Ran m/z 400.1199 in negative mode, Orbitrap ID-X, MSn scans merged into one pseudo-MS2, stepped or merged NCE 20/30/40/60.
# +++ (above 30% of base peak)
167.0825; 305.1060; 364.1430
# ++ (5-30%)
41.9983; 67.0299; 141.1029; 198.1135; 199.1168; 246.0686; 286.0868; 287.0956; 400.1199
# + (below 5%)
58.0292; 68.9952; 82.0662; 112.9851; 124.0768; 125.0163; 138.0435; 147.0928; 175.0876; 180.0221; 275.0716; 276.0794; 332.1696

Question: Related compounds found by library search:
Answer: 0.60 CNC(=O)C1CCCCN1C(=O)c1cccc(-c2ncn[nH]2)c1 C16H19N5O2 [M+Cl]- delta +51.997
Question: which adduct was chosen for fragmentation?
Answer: [M+Cl]-
Question: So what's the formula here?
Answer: C18H24ClN3O3
Question: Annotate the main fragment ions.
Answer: 364.1430 C18H23ClN3O3-, 305.1060 C16H18ClN2O2-, 287.0956 C16H16ClN2O-, 246.0686 C14H13ClNO-, 167.0825 C8H11N2O2-, 141.1029 C7H13N2O-, 67.0299 C3H3N2-, 41.9983 CNO-
Question: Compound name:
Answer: 1-[3-(4-chlorophenyl)-3-acetamidopropanamido]-N-methylcyclopentane-1-carboxamide
Question: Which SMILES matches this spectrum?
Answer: CNC(=O)C1(NC(=O)CC(NC(C)=O)c2ccc(Cl)cc2)CCCC1
